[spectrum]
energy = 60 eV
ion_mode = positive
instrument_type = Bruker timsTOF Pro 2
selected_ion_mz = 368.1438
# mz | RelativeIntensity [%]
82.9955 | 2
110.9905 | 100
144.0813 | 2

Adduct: [M+H]+
Formula: C20H21N3O2S
Fragments: 110.9905 C5H3OS+
Smiles: O=C(NCCc1c[nH]c2ccccc12)C1CCCN1C(=O)c1cccs1
